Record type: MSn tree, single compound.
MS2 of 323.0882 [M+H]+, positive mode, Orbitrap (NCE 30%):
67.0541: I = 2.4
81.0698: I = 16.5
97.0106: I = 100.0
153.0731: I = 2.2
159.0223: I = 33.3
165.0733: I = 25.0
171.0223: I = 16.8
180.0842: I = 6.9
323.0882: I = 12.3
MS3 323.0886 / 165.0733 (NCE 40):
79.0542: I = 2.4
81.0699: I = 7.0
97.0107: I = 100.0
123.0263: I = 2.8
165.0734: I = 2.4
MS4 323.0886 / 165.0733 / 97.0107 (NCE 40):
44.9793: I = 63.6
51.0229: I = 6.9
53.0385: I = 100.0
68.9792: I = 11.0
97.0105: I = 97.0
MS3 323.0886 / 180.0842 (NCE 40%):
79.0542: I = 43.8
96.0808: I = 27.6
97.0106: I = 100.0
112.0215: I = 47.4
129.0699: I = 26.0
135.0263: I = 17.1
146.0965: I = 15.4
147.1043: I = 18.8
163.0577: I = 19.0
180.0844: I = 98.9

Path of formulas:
C15H19N2O2S2+, minus C5H6N2O2S gives C10H13S+, minus C5H8 gives C5H5S+
C15H19N2O2S2+, minus C5H5NO2S gives C10H14NS+
What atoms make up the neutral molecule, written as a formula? C15H18N2O2S2. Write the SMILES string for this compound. O=S(=O)(NCC1(c2ccsc2)CCCC1)c1cccnc1.
